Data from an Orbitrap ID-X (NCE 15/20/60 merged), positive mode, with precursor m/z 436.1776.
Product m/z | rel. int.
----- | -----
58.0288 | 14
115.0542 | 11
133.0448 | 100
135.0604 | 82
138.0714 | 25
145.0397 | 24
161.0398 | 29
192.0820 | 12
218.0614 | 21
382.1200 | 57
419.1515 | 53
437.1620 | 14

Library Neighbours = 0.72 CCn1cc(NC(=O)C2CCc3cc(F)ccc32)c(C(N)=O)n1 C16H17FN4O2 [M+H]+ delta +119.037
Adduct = [M+NH4]+
Candidate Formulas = C13H26N2O13 (+0.7 ppm), C23H19FN4O3 (-0.8 ppm), C18H28ClFN4S2 (+2.3 ppm), C18H28ClF4O2P (-3.3 ppm); 93 CHNOPSFCl formulas within 5 ppm
Formula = C23H19FN4O3
Precursor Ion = C23H23FN5O3+
Fragments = 419.1515 C23H20FN4O3+; 382.1200 C23H16N3O3+; 161.0398 C10H6FO+; 135.0604 C9H8F+; 133.0448 C9H6F+
Smiles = C#CCNC(=O)c1cccc(-c2noc(C3CC(=O)N(C)C3c3ccc(F)cc3)n2)c1
